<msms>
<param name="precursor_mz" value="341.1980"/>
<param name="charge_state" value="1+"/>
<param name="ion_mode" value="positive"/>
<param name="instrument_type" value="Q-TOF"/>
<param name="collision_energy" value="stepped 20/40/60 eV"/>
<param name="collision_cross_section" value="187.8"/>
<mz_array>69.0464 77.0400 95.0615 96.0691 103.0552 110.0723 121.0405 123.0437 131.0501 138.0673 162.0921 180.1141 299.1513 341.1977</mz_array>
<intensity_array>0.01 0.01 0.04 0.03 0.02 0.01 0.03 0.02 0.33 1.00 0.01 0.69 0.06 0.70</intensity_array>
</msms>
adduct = [M+H]+
formula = C19H24N4O2
name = 1-[(1-benzofuran-2-yl)methyl]-3-[3,5-dimethyl-1-(propan-2-yl)-1H-pyrazol-4-yl]-1-methylurea
smiles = Cc1nn(C(C)C)c(C)c1NC(=O)N(C)Cc1cc2ccccc2o1
